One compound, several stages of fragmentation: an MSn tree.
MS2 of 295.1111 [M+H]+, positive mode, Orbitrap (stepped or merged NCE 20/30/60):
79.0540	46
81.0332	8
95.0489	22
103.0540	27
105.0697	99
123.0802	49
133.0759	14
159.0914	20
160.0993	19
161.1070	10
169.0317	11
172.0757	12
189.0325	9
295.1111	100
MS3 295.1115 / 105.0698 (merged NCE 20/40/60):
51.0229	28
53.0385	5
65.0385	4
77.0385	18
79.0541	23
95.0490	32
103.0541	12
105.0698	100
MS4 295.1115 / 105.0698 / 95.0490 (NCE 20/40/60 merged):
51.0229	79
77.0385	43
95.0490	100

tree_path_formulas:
C14H19N2O3S+, minus C6H10N2O3S gives C8H9+
{"formula": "C14H18N2O3S", "smiles": "Cc1ccc(S(=O)(=O)Nc2cc(C(C)C)on2)c(C)c1"}
